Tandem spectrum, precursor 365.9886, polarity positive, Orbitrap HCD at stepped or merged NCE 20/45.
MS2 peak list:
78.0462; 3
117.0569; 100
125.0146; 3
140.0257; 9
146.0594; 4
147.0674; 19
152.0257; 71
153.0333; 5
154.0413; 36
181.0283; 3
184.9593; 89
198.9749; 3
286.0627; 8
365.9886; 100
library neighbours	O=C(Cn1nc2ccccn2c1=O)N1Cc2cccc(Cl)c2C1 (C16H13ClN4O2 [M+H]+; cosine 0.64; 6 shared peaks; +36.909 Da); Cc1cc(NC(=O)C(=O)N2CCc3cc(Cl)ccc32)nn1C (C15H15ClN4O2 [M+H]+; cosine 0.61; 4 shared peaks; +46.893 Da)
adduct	[M+H]+
formula	C16H13BrClNO2
fragments	184.9593 C7H6BrO+, 154.0413 C8H9ClN+, 152.0257 C8H7ClN+, 147.0674 C9H9NO+, 117.0569 C8H7N+
smiles	Cc1cccc(Cl)c1N1Cc2cc(Br)ccc2OCC1=O
